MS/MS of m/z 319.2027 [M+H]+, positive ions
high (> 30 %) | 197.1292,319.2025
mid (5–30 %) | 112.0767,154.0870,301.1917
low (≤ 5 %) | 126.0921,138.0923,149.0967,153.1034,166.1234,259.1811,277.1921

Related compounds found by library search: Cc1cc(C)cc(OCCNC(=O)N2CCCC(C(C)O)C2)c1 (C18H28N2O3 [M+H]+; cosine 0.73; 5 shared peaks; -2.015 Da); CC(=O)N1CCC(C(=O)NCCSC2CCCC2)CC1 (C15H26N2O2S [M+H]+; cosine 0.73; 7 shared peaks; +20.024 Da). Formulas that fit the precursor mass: C11H26N8OS (+1.2 ppm), C18H26N2O3 (+3.4 ppm), C16H23FN6 (-4.4 ppm), C11H23FN8O2 (+8.2 ppm), C15H27F5O (-8.7 ppm); 18 CHNOPSFCl formulas within 10 ppm. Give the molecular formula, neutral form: C18H26N2O3. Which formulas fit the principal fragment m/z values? 301.1917 C18H25N2O2+, 197.1292 C10H17N2O2+, 154.0870 C8H12NO2+, 138.0923 C8H12NO+, 126.0921 C7H12NO+, 112.0767 C6H10NO+. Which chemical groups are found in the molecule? amide, benzene ring, piperidine. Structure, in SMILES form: c1(OCCNC(=O)C2CCCN(C(C)=O)C2)cc(C)cc(C)c1. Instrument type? Bruker timsTOF Pro 2. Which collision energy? 20 eV. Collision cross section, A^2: 176.4.
